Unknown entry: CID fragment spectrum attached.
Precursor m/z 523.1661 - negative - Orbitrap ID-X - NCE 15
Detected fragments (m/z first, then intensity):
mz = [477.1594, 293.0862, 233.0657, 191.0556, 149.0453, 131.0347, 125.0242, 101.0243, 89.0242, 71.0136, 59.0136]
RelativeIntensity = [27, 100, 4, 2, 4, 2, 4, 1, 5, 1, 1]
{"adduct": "[M+HCOO]-", "formula": "C20H30O13", "class": "Organooxygen compounds / Carbohydrates and carbohydrate conjugates", "name": "Kelampayoside A", "smiles": "OC1C(Oc2cc(OC)c(OC)c(OC)c2)OC(COC2OCC(O)(CO)C2O)C(O)C1O"}
